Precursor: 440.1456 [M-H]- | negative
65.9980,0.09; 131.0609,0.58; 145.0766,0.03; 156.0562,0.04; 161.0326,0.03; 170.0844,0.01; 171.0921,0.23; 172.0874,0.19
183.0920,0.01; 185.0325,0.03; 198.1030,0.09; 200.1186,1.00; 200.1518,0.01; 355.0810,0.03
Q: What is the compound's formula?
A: C21H18F3N7O
Q: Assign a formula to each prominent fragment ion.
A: 200.1186 C12H14N3-; 171.0921 C11H11N2-; 131.0609 C8H7N2-
Q: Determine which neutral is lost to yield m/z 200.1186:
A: C9H3F3N4O
Q: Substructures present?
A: amide, benzene ring, pyridine, pyrrolidine, imidazole, trifluoromethyl
Q: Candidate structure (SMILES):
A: c1nc(-n2cc(C(=O)N3CCCC3c3nc4ccc(C)cc4[nH]3)nn2)ccc1C(F)(F)F
Q: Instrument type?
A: Orbitrap ID-X
Q: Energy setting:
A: NCE 60%
